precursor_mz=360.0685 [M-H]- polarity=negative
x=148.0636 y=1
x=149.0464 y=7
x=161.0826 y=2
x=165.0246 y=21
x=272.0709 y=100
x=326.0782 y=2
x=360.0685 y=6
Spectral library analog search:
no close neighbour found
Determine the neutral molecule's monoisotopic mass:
361.0764
What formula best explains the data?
C16H16ClN5OS
Major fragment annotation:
165.0246 C6H5N4S-
Groups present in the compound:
amide; thioether; benzene ring; pyrazole; pyrimidine; aryl chloride
Molecular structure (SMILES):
CC(Sc1ncnc2c1cnn2C)C(=O)NCc1ccc(Cl)cc1
MS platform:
Bruker timsTOF Pro 2
Which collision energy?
20 eV
CCS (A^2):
177.8
